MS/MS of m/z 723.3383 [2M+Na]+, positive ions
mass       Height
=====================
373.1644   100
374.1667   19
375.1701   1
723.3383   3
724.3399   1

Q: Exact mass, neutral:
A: 350.1743
Q: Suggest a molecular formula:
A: C20H22N4O2
Q: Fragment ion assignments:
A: 373.1644 C20H22N4NaO2+
Q: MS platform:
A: Bruker timsTOF Pro 2
Q: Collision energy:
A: 20 eV
Q: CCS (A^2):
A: 266.8
